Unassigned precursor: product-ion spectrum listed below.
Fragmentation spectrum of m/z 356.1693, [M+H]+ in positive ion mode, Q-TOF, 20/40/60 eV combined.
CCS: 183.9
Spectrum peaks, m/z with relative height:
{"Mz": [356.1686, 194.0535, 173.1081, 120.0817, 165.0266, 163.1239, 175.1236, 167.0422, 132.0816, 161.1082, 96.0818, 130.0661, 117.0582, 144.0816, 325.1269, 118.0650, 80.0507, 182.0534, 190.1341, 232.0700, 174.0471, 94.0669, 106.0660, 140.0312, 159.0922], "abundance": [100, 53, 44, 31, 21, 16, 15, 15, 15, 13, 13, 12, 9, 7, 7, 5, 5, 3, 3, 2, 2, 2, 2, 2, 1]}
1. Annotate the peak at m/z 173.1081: C11H13N2+
2. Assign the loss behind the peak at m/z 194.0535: C10H14N2
3. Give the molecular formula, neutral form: C19H19F2N5
4. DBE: 12
5. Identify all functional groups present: tertiary amine; aniline nitrogen; benzene ring; pyridine; pyrrolidine; pyrimidine; aryl fluoride
6. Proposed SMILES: CN1CCC(CNc2ncnc3cc(F)c(F)cc23)C1c1cccnc1
